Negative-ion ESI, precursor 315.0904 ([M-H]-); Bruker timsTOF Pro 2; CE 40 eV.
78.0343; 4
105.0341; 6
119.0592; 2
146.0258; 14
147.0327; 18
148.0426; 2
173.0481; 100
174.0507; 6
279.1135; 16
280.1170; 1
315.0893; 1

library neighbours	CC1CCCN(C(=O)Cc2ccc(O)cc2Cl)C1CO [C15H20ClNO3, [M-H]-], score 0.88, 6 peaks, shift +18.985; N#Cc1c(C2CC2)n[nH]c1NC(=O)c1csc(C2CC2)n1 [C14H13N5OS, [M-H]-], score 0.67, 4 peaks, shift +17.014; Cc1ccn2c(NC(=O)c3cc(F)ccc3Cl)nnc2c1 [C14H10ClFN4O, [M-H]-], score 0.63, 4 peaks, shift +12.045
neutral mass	316.0979
formula	C17H17ClN2O2
precursor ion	C17H16ClN2O2-
smiles	c1cc(CC(=O)N2CCCC2c2ccncc2)c(Cl)cc1O
